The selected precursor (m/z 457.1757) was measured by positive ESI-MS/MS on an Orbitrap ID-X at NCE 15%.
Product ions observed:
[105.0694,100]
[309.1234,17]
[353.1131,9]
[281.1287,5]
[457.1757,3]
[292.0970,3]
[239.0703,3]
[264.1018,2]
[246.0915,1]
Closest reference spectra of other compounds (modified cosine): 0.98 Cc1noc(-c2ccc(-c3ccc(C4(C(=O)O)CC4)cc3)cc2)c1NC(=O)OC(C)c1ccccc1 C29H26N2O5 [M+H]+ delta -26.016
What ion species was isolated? [M+H]+
Deduce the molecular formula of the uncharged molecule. C27H24N2O5
Compound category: Biphenyls and derivatives
Structure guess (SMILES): Cc1noc(-c2ccc(-c3ccc(CC(=O)O)cc3)cc2)c1NC(=O)OC(C)c1ccccc1
